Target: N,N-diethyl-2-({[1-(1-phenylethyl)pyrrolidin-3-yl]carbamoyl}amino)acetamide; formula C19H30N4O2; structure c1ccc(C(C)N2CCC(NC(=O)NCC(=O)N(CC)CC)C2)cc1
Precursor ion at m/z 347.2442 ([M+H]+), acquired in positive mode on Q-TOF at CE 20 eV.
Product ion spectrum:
```
105.070; 170
113.071; 166
131.118; 255
191.155; 198
217.134; 999
347.244; 551
```
Collision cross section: 189.7
